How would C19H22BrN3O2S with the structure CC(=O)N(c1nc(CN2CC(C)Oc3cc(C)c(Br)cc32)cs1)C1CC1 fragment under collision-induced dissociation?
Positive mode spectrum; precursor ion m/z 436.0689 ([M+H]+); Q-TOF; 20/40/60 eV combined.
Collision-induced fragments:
+++ over 30%:
120.0685	128.0166	153.0484	195.0590	257.0746
++ 5 to 30%:
100.0217	113.0298	119.0606	126.0379	136.0214	200.1075	278.0173	314.1318	356.1440	357.1508	436.0700
+ up to 5%:
125.0173	217.0426	280.1440
